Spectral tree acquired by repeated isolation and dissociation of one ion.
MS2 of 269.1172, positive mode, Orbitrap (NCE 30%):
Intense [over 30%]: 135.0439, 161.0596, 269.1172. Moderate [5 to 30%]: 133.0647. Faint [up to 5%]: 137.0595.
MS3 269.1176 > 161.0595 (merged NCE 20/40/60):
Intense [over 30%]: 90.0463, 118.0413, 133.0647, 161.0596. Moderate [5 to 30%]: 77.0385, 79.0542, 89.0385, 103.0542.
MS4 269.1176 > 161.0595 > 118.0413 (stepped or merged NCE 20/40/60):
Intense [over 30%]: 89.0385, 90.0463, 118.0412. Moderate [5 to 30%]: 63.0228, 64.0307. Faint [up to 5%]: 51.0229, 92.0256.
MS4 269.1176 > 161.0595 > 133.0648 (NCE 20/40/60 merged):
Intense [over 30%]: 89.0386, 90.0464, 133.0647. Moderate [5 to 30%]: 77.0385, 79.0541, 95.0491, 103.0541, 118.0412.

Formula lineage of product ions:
C17H17O3+ -(C7H8O)-> C10H9O2+ -(C2H3O)-> C8H6O+
C17H17O3+ -(C7H8O)-> C10H9O2+ -(CO)-> C9H9O+
Q: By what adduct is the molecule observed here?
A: [M+H]+
Q: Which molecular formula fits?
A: C17H16O3
Q: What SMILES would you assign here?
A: COc1ccc(C=CC(=O)c2ccc(OC)cc2)cc1
Q: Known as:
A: 4,4'-Dimethoxychalcone
